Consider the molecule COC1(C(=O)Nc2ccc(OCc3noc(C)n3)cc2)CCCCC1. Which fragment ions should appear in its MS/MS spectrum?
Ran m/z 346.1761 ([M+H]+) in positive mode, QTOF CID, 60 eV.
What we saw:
77.0391	19
79.0545	56
81.0704	100
92.0502	22
95.0615	15
97.0401	86
108.0450	13
109.0527	16
113.0966	14
119.0609	25
120.0446	16
134.0727	20
135.0563	19
147.0570	34
162.0669	20
189.1151	14
Ion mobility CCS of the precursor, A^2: 191.3
